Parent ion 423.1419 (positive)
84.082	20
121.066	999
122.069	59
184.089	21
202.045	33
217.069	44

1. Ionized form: [M+H]+
2. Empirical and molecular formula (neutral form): C20H26N2O4S2
3. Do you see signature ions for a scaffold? 121.066 = methoxybenzyl, 84.082 = tetrahydropyridinium (piperidine type)
4. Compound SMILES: s1c(CC(=O)N(C)Cc2ccc(OC)cc2)ccc1S(=O)(=O)N1CCCCC1
5. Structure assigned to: N-[(4-methoxyphenyl)methyl]-N-methyl-2-[5-(piperidine-1-sulfonyl)thiophen-2-yl]acetamide
6. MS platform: Bruker timsTOF Pro 2
7. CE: 40 eV
8. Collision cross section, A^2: 208.3
